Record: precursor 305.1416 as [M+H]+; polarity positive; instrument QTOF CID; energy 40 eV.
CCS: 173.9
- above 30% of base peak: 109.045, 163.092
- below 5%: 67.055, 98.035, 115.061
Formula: C15H17FN4O2
Smiles: O=C(NCc1n[nH]c(=O)[nH]1)C1(c2ccc(F)cc2)CCCC1
